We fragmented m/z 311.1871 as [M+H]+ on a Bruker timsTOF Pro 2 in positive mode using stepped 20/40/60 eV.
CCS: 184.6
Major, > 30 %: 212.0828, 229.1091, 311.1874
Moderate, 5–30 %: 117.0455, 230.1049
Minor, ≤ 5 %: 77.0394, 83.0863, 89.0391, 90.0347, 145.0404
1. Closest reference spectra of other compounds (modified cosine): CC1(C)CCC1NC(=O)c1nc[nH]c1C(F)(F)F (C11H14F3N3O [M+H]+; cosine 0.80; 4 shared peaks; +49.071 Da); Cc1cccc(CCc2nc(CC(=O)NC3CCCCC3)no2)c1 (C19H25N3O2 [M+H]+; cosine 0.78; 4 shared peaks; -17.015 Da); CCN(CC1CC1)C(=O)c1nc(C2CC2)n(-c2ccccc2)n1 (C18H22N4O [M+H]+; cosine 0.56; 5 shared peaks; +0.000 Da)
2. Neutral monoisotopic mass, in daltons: 310.1794
3. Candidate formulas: C18H22N4O (+1.5 ppm), C15H28F2O2S (+6.5 ppm), C13H28FN2O3P (-7.5 ppm); 23 CHNOPSFCl formulas within 10 ppm
4. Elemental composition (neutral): C18H22N4O
5. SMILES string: CC1(C)CCC1NC(=O)c1nc(C2CC2)n(-c2ccccc2)n1
